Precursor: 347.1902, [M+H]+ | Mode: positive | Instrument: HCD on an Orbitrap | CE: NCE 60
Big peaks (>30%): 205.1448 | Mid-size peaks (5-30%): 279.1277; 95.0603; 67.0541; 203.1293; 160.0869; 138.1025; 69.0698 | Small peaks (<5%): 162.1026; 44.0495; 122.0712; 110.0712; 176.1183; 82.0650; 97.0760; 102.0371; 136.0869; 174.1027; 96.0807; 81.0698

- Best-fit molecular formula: C18H26N4OS
- Structure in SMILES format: Cc1ccc(N2CC3CN(C(=O)CSC4CCCC4)CC3C2)nn1
